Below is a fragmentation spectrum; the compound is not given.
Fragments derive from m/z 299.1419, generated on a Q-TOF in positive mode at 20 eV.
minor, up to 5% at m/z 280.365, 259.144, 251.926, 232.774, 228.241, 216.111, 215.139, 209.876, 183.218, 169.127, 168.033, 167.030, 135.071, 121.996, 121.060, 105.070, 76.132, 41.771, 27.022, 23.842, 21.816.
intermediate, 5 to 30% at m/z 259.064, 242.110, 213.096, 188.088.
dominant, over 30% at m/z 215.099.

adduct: [M+H]+
neutral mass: 298.1342
formula: C15H15FN6
smiles: Cc1nnnn1Cc1nn(-c2ccc(F)cc2)c2c1CCC2
